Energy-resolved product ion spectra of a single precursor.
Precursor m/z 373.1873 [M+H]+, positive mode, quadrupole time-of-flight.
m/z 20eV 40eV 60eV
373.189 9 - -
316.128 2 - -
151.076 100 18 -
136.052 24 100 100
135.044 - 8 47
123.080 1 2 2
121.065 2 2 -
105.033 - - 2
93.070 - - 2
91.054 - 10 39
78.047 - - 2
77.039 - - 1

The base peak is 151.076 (C9H11O2+) when the collision energy is low and 136.052 (C6H6N3O+) when it is high.
{"fragments": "151.076 C9H11O2+; 136.052 C6H6N3O+; 135.044 C8H7O2+; 91.054 C7H7+", "formula": "C19H24N4O4", "smiles": "CCN1CC(C(=O)Nc2ccnn2Cc2cccc(OC)c2OC)CC1=O"}
